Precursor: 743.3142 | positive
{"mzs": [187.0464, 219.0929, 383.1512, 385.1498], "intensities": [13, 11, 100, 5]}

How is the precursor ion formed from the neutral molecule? [2M+Na]+. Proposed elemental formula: C18H24N4O2S. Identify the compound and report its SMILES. CCc1csc(C2CCCN(C(=O)NCc3cccc(OC)n3)C2)n1. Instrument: Bruker timsTOF Pro 2. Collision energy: 40 eV. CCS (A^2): 257.6.
